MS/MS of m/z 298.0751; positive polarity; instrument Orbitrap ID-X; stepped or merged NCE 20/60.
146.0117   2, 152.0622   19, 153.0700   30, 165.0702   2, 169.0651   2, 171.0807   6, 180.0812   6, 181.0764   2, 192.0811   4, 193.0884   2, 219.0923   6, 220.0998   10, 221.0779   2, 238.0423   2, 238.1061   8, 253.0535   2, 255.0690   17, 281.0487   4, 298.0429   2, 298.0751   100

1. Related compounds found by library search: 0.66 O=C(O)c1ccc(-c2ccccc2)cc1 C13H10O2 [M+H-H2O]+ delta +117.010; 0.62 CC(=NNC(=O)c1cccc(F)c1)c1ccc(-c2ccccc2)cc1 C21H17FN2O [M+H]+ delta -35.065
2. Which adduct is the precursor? [M+H]+
3. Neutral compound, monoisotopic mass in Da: 297.0669
4. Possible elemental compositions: C16H12ClN3O (+3.1 ppm), C9H14F2N3O4P (-4.0 ppm), C10H14ClF2N3O3 (-4.6 ppm); 21 CHNOPSFCl formulas within 5 ppm
5. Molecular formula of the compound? C16H12ClN3O
6. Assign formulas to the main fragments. 255.0690 C15H12ClN2+, 220.0998 C15H12N2+, 219.0923 C15H11N2+, 153.0700 C12H9+, 152.0622 C12H8+
7. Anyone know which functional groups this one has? benzene ring; pyrimidine; aryl chloride
8. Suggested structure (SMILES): Nc1nc(=O)n(-c2cccc(-c3ccccc3)c2)cc1Cl
